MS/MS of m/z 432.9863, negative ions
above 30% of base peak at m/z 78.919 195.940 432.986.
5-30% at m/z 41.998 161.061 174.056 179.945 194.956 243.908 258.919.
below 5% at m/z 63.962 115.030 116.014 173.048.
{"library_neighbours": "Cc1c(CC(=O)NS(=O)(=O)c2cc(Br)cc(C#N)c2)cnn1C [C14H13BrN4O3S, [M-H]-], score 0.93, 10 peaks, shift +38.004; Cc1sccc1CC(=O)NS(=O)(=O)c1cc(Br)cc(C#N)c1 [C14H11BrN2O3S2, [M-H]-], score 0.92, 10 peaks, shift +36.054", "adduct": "[M-H]-", "formula": "C18H15BrN2O4S", "fragments": "258.919 C7H4BrN2O2S-, 243.908 C7H3BrNO2S-, 179.945 C7H3BrN-, 161.061 C10H9O2-, 78.919 Br-", "smiles": "COc1cccc(C2(C(=O)NS(=O)(=O)c3cc(Br)cc(C#N)c3)CC2)c1", "instrument": "Orbitrap ID-X", "collision_energy": "stepped or merged NCE 20/45/60"}
